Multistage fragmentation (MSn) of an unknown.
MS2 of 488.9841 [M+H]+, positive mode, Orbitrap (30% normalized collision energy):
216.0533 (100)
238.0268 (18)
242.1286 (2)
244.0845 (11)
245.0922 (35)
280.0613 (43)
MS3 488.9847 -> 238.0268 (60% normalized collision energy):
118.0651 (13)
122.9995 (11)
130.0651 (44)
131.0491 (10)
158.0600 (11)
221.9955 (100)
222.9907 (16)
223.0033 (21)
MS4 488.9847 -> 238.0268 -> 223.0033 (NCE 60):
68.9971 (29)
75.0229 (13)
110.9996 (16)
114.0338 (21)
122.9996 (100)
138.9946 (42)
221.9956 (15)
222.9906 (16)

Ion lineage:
C19H16Cl3N2O5S+ -(C8H7Cl2NO2S)-> C11H9ClNO3+ -(CH3)-> C10H6ClNO3+
{"formula": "C19H15Cl3N2O5S", "smiles": "O=C(O)c1cc2c(Cl)c(N3CCN(S(=O)(=O)c4c(Cl)cccc4Cl)CC3)ccc2o1", "name": "Vonafexor"}
